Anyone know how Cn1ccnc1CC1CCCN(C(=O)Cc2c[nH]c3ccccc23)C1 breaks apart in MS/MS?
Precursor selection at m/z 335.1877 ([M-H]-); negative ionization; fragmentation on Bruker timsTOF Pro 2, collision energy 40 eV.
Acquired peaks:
(128.0496, 321); (130.0660, 45); (164.1201, 197); (239.1215, 37); (239.1261, 73); (335.1907, 999)
